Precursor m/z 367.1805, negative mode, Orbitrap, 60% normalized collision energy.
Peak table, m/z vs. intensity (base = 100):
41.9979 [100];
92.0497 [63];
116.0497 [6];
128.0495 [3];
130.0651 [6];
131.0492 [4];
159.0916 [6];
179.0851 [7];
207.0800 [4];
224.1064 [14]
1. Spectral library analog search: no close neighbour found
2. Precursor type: [M-H]-
3. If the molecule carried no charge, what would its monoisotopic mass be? 368.1889
4. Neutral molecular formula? C25H24N2O
5. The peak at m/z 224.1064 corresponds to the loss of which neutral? C10H9N
6. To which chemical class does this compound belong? Diphenylmethanes
7. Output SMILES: O=C(CC(c1ccccc1)c1ccccc1)NCCc1c[nH]c2ccccc12
